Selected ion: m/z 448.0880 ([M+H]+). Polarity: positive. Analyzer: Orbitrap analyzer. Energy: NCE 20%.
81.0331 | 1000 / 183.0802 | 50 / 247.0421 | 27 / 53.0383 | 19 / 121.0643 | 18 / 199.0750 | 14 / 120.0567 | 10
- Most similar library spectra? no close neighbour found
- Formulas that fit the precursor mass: C21H21NO6S2 (-0.7 ppm), C11H23Cl2F3N5O4P (-2.1 ppm), C18H20Cl2F5NO2 (+3.6 ppm), C15H17F4NO10 (+4.2 ppm); 160 CHNOPSFCl formulas within 5 ppm
- Proposed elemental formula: C21H21NO6S2
- Structure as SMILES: COc1ccc(-c2ccc(S(=O)(=O)N3CC(S(=O)(=O)Cc4ccco4)C3)cc2)cc1
